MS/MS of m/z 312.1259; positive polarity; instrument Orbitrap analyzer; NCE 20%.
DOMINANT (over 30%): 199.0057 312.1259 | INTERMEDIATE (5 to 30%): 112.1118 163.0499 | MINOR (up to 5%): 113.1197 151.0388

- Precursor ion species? [M+H]+
- Which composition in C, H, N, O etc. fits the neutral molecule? C15H21NO4S
- Propose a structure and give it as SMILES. CC1CC(C)CN(S(=O)(=O)c2ccc3c(c2)OCCO3)C1
